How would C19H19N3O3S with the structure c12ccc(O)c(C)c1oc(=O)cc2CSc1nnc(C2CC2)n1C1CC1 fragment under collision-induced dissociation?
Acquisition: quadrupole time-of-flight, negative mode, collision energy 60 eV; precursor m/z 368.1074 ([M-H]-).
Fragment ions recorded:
131.050   21 C9H7O- / 139.021   100 / 145.029   11 C9H5O2- / 159.046   73 C10H7O2- / 159.050   10 / 160.053   87 / 187.039   5 C11H7O3- / 188.048   16
CCS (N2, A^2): 181.0
